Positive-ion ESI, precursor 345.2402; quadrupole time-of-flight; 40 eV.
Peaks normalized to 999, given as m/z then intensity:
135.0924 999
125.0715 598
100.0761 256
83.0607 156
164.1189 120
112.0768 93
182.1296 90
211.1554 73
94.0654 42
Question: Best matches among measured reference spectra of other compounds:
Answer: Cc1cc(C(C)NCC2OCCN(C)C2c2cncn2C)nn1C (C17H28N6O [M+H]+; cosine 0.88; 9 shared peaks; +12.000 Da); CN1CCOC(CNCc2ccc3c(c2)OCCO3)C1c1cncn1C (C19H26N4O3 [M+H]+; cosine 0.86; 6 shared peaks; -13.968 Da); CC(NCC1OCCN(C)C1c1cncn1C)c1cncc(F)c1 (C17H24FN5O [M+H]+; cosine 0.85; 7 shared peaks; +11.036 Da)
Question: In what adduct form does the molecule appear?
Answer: [M+H]+
Question: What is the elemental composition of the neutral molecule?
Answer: C18H28N6O
Question: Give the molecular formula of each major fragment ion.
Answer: 211.1554 C10H19N4O+; 182.1296 C9H16N3O+; 164.1189 C9H14N3+; 135.0924 C8H11N2+; 125.0715 C6H9N2O+; 112.0768 C6H10NO+; 100.0761 C5H10NO+; 83.0607 C4H7N2+
Question: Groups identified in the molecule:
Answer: secondary amine; tertiary amine; morpholine; imidazole; pyrimidine
Question: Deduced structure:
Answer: Cn1cncc1C1C(CNC(C)c2cnc(C)nc2C)OCCN1C
